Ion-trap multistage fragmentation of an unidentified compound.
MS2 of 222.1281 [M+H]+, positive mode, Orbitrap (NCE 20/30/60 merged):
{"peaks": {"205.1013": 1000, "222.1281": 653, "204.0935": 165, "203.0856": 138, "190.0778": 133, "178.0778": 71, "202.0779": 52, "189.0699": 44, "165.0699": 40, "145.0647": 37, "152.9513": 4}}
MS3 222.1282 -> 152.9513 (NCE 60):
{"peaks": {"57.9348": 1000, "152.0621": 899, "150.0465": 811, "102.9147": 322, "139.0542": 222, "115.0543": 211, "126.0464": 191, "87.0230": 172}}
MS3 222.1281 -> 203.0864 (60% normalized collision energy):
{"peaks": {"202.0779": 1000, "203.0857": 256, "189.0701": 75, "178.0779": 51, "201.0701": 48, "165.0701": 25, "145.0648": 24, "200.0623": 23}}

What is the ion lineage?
C16H16N+ -(H5N)-> C16H11+
Composition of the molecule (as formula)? C16H15N. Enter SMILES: CC12NC(Cc3ccccc31)c1ccccc12.
